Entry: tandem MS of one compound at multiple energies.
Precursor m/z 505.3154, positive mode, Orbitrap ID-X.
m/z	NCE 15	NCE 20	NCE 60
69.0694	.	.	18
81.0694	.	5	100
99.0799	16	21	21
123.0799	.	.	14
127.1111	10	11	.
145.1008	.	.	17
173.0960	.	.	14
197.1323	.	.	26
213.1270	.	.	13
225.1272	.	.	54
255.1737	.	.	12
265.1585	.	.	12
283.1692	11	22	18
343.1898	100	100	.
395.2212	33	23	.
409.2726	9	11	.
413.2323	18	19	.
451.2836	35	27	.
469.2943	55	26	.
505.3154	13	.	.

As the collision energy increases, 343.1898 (C21H27O4+) gives way to 81.0694 (C6H9+) as the dominant ion.
adduct	[M+H-H2O]+
fragments	469.2943 C29H41O5+, 451.2836 C29H39O4+, 413.2323 C25H33O5+, 409.2726 C27H37O3+, 395.2212 C25H31O4+, 343.1898 C21H27O4+, 283.1692 C19H23O2+, 265.1585 C19H21O+
formula	C29H46O8
class	Lipids and lipid-like molecules > Steroids and steroid derivatives
smiles	CC(=O)OC1CC2C(=O)C=C3C(CCC4(C)C(C(C)(O)C(O)CCC(C)(C)O)CCC34O)C2(C)CC1O
name	3-O-Acetyl-20-hydroxyecdysone
main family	Asteraceae
